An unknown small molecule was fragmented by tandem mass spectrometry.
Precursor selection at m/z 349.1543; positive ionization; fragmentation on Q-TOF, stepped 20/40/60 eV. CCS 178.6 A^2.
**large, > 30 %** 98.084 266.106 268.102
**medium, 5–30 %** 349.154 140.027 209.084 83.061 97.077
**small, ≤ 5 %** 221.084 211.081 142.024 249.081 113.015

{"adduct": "[M+H]+", "formula": "C16H21ClN6O", "smiles": "n1ncn(C)c1CN1CCN(C(C(N)=O)c2ccc(Cl)cc2)CC1"}
